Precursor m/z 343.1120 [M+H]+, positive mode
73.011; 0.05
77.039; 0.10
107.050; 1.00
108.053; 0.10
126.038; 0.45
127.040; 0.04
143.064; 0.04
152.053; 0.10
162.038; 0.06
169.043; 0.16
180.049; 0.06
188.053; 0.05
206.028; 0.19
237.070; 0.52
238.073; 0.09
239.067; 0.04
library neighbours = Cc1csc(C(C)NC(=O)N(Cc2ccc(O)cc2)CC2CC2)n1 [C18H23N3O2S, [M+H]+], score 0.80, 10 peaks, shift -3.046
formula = C18H18N2O3S
fragments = 237.070 C11H13N2O2S+, 206.028 C10H8NO2S+, 107.050 C7H7O+
diagnostic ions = 107.050 = hydroxybenzyl, 77.039 = phenyl
smiles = CC1Sc2ccc(C(=O)N(C)Cc3ccc(O)cc3)cc2NC1=O
name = N-[(4-hydroxyphenyl)methyl]-N,2-dimethyl-3-oxo-3,4-dihydro-2H-1,4-benzothiazine-6-carboxamide
instrument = Bruker timsTOF Pro 2
collision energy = stepped 20/40/60 eV
ccs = 186.6
